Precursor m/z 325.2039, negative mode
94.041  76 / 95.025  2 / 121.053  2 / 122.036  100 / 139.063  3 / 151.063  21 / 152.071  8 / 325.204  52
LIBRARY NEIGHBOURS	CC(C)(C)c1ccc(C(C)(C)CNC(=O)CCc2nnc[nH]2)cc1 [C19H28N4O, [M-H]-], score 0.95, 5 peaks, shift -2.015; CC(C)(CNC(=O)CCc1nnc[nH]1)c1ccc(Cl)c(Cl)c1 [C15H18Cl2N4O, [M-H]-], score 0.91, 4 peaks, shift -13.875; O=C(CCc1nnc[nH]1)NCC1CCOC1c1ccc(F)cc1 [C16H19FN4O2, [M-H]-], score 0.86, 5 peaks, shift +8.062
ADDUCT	[M-H]-
NEUTRAL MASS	326.2107
CANDIDATE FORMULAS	C19H26N4O (+1.6 ppm), C15H31FO6 (+2.2 ppm), C11H30N6O3S (+3.6 ppm), C12H23FN10 (+6.3 ppm), C16H30N4OS (-8.8 ppm); 21 CHNOPSFCl formulas within 10 ppm
FORMULA	C19H26N4O
PRECURSOR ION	C19H25N4O-
FRAGMENTS	152.071 C6H8N4O-, 151.063 C6H7N4O-, 122.036 C5H4N3O-, 94.041 C4H4N3-
SMILES	O=C(CCc1nnc[nH]1)NCC1(c2ccccc2)CCCCCC1
INSTRUMENT	Bruker timsTOF Pro 2
COLLISION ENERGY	40 eV
CCS	180.6
